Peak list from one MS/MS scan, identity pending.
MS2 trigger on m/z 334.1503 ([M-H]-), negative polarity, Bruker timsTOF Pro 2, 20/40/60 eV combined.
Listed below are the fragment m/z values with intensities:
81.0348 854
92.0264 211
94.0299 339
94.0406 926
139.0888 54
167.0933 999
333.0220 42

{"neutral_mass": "335.1569", "precursor_ion": "C13H19F3N5O2-", "formula": "C13H20F3N5O2", "smiles": "CCC(C)(NC(=O)Nc1ccn(CC(=O)N(C)C)n1)C(F)(F)F"}
